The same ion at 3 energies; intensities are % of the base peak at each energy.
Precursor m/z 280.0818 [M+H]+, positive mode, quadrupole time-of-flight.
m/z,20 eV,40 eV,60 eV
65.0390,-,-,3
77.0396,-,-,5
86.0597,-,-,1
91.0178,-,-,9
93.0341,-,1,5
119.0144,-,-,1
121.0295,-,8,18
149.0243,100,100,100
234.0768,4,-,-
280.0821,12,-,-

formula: C13H13NO6
name: 4-(1,3-dioxaindane-4-carbonyl)morpholine-2-carboxylic acid
smiles: c1cc2c(c(C(=O)N3CCOC(C(=O)O)C3)c1)OCO2
